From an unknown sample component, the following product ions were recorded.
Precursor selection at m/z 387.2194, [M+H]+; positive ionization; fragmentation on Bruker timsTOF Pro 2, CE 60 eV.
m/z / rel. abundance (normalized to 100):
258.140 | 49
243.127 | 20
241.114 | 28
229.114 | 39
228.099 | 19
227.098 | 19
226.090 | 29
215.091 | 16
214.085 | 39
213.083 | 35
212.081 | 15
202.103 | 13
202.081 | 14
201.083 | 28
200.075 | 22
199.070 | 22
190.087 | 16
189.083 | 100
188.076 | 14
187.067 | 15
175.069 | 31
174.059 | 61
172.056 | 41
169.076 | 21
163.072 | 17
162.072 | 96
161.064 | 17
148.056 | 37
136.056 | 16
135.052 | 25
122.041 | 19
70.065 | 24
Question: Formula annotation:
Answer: C21H27FN4O2
Question: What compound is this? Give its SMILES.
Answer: CC1(C)Cc2c(cnn2-c2ccc(F)cc2)CN(C(=O)COC2(C)CNC2)C1
